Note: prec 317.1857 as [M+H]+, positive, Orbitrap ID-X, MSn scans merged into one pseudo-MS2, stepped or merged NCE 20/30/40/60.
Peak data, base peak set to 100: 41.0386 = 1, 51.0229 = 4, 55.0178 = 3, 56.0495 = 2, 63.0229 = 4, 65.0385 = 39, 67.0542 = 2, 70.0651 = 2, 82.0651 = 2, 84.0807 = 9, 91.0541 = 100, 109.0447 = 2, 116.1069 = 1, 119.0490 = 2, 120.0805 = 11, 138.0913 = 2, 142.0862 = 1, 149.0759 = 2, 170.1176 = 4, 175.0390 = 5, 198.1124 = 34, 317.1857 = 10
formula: C18H24N2O3
smiles: COC1CCCN(C(=O)C2CC(=O)N(Cc3ccccc3)C2)C1
